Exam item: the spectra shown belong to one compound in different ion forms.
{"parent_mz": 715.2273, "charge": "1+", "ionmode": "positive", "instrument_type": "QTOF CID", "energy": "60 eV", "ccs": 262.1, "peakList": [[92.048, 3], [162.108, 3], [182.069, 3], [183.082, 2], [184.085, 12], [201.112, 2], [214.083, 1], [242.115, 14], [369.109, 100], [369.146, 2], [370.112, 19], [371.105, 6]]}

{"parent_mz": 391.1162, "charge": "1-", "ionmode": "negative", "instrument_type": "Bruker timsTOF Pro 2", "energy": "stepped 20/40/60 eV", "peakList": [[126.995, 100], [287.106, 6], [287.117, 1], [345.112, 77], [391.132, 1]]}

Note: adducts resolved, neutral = 346.1190 from 715.2273 as [2M+Na]+, 346.1180 from 391.1162 as [M+HCOO]-.
Formula: C17H19ClN4O2
Fragments: from the [2M+Na]+ precursor, 369.109 C17H19ClN4NaO2+, 242.115 C13H17NNaO2+
Smiles: O=C(COc1ccccc1Cl)NCC1CCCN1c1cccnn1
Name: 2-(2-chlorophenoxy)-N-{[1-(pyridazin-3-yl)pyrrolidin-2-yl]methyl}acetamide
